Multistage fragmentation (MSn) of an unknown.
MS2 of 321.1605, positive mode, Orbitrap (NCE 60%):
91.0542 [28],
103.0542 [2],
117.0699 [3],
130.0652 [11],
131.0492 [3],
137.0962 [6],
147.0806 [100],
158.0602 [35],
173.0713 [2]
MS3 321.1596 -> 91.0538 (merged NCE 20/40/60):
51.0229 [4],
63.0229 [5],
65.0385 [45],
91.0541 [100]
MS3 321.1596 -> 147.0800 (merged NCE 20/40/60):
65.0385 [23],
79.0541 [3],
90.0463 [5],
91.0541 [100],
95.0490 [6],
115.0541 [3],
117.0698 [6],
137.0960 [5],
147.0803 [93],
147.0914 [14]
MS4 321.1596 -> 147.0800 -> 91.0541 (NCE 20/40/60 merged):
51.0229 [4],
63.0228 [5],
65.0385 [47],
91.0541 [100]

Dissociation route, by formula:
C20H21N2O2+ -(C13H14N2O2)-> C7H7+
C20H21N2O2+ -(C10H10N2O)-> C10H11O+ -(C3H4O)-> C7H7+
adduct: [M+H]+
formula: C20H20N2O2
smiles: CCCc1ccc(C(=O)NCc2ccc(-c3ccoc3)nc2)cc1
